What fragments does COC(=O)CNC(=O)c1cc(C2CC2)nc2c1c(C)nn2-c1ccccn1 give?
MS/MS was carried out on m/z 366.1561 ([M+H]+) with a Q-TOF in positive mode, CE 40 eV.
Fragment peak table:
moz = [208.0876,249.1143,250.1221,277.1089,278.1406,306.1359,366.1570]
RelativeIntensity = [3,13,63,3,6,100,23]
label = ["","C15H13N4+","","C16H13N4O+","C16H16N5+","C17H16N5O+","C19H20N5O3+"]
